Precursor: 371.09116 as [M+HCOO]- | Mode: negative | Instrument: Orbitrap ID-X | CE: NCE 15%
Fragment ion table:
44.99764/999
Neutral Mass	326.0936
Candidate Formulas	C15H11FN6O2 (+0.6 ppm), C14H18N2O5S (-2.1 ppm), C12H15ClF4N4 (+2.5 ppm), C16H19ClO5 (+2.6 ppm); 37 CHNOPSFCl formulas within 5 ppm
Formula	C14H18N2O5S
Rdbe	7
Groups	amide; sulfonamide; benzene ring; piperidine
Smiles	NC(=O)C1CCN(S(=O)(=O)c2ccc3c(c2)OCCO3)CC1
